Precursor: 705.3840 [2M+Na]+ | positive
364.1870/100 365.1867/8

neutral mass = 341.1964
formula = C17H23N7O
instrument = Bruker timsTOF Pro 2
collision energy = 40 eV
ccs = 283.4
